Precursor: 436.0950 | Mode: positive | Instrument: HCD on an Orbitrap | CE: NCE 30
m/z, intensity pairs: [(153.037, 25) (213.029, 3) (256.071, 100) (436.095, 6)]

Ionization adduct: [M+H]+. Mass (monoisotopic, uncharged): 435.0887. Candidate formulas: C20H19F2N3O2S2 (-2.2 ppm), C14H13N9O8 (-2.3 ppm), C18H19ClN5O4P (+3.2 ppm); 141 CHNOPSFCl formulas within 5 ppm. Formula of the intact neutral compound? C20H19F2N3O2S2. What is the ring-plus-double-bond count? 12. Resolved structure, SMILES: COc1ccc(SCC(=O)N2CCN(c3nc4c(F)cc(F)cc4s3)CC2)cc1.
